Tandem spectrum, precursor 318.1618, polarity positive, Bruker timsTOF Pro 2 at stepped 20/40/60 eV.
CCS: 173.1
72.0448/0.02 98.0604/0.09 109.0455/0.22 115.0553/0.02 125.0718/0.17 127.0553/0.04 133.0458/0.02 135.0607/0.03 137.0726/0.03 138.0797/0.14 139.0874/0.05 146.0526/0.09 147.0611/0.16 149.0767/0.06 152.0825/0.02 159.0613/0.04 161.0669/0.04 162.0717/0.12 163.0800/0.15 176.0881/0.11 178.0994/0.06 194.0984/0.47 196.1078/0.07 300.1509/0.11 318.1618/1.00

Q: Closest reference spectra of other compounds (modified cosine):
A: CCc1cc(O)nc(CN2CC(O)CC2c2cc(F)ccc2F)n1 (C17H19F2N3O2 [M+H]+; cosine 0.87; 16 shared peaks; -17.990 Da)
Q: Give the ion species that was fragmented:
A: [M+H]+
Q: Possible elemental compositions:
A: C11H26Cl2FN5 (-1.3 ppm), C8H22F2N7O2P (+1.4 ppm), C17H20FN3O2 (+1.8 ppm), C14H21F2N3O3 (-1.8 ppm), C9H25ClFN7S (-6.1 ppm); 29 CHNOPSFCl formulas within 10 ppm
Q: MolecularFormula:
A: C17H20FN3O2
Q: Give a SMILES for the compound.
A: CCc1cc(O)nc(CN2CC(O)CC2c2cccc(F)c2)n1
Q: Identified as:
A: 6-ethyl-2-{[2-(3-fluorophenyl)-4-hydroxypyrrolidin-1-yl]methyl}pyrimidin-4-ol
